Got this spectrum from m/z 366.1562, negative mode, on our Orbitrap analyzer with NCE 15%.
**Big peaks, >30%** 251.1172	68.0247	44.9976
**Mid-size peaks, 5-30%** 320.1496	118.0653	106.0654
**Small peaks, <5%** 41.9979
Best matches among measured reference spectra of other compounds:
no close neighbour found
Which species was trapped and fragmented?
[M+HCOO]-
What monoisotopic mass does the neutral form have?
321.1590
Possible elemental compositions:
C13H19F4N5 (+1.1 ppm), C17H23NO5 (+1.2 ppm), C18H19N5O (-3.0 ppm); 12 CHNOPSFCl formulas within 5 ppm
Which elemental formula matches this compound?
C18H19N5O
Give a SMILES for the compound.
Cc1cccc(NC(=O)NC(Cn2nccn2)c2ccccc2)c1
